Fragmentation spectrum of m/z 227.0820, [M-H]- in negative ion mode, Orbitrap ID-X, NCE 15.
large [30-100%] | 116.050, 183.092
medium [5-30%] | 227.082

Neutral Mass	228.0899
Formula	C13H12N2O2
Fragments	183.092 C12H11N2-
Smiles	O=C(O)c1ccccc1-n1ccc(C2CC2)n1
